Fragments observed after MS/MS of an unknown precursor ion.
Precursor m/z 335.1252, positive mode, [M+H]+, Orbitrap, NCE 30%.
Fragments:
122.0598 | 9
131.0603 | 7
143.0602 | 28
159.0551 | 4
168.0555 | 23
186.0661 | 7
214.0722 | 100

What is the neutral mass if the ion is [M+H]+? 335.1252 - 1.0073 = 334.1179 Da.
Accurate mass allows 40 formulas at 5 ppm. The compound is C17H14N6O2 (+0.3 ppm, 14 rings plus double bonds).
What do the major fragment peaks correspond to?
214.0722 C10H8N5O+, loss of C7H7NO
122.0598 C7H8NO+, loss of C10H7N5O
Substructures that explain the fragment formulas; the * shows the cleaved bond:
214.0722 *n1cnc2c(nnn2-c2ccccc2)c1=O
122.0598 *Cc1cnoc1C1CC1
This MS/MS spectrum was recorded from o1ncc(Cn2cnc3c(nnn3-c3ccccc3)c2=O)c1C1CC1, which has the formula C17H14N6O2.
